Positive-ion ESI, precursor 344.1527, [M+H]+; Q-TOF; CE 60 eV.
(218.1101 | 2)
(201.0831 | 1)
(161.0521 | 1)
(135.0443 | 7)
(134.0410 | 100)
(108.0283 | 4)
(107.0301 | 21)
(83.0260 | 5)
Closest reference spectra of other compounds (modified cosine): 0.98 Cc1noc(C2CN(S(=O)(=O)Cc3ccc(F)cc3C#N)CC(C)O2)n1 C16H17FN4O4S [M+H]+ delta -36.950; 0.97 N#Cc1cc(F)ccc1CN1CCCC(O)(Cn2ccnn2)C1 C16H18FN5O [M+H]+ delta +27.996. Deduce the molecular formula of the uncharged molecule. C17H18FN5O2. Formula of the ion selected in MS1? C17H19FN5O2+. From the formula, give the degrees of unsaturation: 11. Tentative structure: CC(=O)NC1(c2nc(C)no2)CCN(Cc2cc(C#N)ccc2F)C1. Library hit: N-{1-[(5-cyano-2-fluorophenyl)methyl]-3-(3-methyl-1,2,4-oxadiazol-5-yl)pyrrolidin-3-yl}acetamide.
